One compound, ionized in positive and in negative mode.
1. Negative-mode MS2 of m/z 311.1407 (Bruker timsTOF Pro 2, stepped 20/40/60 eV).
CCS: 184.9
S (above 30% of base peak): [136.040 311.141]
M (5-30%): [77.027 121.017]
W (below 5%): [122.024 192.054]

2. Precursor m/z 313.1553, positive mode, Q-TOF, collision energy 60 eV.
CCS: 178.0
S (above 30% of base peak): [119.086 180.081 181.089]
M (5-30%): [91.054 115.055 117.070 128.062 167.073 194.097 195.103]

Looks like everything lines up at 312.1480 from 311.1407 as [M-H]-; 312.1480 from 313.1553 as [M+H]+ neutral.
formula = C18H20N2O3
fragments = from the [M-H]- precursor, 192.054 C9H8N2O3-; 136.040 C7H6NO2-; 122.024 C6H4NO2-; 121.017 C6H3NO2-; 77.027 C5H3N-
smiles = COC(=O)c1cc(C(=O)NCC(C)c2cccc(C)c2)ccn1
